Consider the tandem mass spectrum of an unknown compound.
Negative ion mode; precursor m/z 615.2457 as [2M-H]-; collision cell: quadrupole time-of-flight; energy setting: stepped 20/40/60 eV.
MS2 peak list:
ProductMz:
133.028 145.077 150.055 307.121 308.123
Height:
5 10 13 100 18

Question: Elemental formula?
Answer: C17H16N4O2
Question: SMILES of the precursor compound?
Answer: O=C(Cc1ccccc1O)NCc1cn(-c2ccccc2)nn1
